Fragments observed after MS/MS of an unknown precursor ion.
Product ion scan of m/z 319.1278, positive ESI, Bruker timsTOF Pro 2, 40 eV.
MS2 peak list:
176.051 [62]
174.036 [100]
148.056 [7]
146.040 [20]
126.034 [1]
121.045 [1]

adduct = [M+H]+
formula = C17H19FN2OS
smiles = CSCC1CCCN(C(=O)c2ccc(F)c3ccncc23)C1
